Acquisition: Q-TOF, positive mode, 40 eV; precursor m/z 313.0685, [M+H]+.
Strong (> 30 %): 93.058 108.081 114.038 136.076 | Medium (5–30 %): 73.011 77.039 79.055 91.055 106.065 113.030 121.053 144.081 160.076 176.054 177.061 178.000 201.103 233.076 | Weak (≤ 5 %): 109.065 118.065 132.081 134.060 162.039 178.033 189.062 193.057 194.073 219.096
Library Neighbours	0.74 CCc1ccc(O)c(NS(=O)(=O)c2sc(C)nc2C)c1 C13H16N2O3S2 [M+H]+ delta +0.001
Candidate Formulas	C11H17ClO8 (+0.1 ppm), C12H12F4O5 (-2.8 ppm), C13H16N2O3S2 (+3.2 ppm), C15H15Cl2FN2 (+5.1 ppm); 75 CHNOPSFCl formulas within 10 ppm
Formula	C13H16N2O3S2
Fragments	114.038 C5H8NS+, 108.081 C7H10N+, 93.058 C6H7N+
Diagnostic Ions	77.039 = phenyl
Smiles	COc1cc(C)ccc1NS(=O)(=O)c1sc(C)nc1C
